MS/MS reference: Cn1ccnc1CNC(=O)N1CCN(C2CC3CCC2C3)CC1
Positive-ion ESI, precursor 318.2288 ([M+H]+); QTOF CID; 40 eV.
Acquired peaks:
major: [181.170 [C11H21N2+], 138.067 [C6H8N3O+], 95.061 [C5H7N2+]]
moderate: [87.092 [C4H11N2+]]
CCS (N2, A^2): 186.6
